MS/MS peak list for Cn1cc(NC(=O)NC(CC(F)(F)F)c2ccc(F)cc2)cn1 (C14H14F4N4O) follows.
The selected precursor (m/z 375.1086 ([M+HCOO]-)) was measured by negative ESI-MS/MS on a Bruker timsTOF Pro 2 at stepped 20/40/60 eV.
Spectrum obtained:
120.026=0.089; 121.052=0.103; 122.036=0.100; 142.042=0.239; 144.025=0.104; 146.041=0.081; 192.026=0.096; 232.039=0.206; 309.097=1.000; 329.103=0.938
CCS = 249.0
